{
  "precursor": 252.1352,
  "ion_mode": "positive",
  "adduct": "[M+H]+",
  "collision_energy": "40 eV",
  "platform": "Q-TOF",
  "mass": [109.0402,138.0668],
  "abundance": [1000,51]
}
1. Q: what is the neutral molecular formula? C12H17N3O3
2. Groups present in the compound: carboxylic acid, amide, pyrazole
3. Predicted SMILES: Cc1cc(C(=O)N(CCC(=O)O)CC2CC2)n[nH]1
